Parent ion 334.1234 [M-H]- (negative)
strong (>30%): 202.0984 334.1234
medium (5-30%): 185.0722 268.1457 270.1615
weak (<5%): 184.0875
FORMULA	C16H21N3O3S
RDBE	8
NAME	N-[(1,1-dioxo-1lambda6-thiolan-2-yl)methyl]-3-(4-methyl-1H-1,3-benzodiazol-2-yl)propanamide
SMILES	Cc1cccc2[nH]c(CCC(=O)NCC3CCCS3(=O)=O)nc12
INSTRUMENT	Bruker timsTOF Pro 2
COLLISION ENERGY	20 eV
CCS	172.8
